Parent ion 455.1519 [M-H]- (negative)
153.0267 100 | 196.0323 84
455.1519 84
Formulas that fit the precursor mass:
C17H26F6O7 (+2.0 ppm), C12H31Cl2FN8O3S (-2.0 ppm), C21H30ClN2O5P (+2.4 ppm), C23H22F2N4O4 (-3.8 ppm), C20H34ClFO4S2 (+4.5 ppm); 139 CHNOPSFCl formulas within 5 ppm
Formula:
C23H22F2N4O4
Note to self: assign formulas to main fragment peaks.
196.0323 C8H4F2N3O-
If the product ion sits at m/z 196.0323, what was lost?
C15H17NO3
Class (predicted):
Benzene and substituted derivatives / Anilides
Compound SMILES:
O=C(O)CC1CCC(c2ccc(NC(=O)c3nnc(Nc4ccc(F)c(F)c4)o3)cc2)CC1
Instrument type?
Orbitrap ID-X
CE:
20% (normalized)
